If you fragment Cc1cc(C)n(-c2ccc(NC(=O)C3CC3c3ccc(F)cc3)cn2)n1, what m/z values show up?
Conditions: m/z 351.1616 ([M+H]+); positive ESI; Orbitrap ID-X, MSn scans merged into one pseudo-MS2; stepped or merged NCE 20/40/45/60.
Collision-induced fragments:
115.054	6	C9H7+
121.076	6	C7H9N2+
135.060	13	C9H8F+
145.076	13	C9H9N2+
146.084	16
148.087	34
161.095	9
163.055	10	C10H8FO+
173.051	6
174.066	7
189.113	23	C10H13N4+
351.161	100	C20H20FN4O+
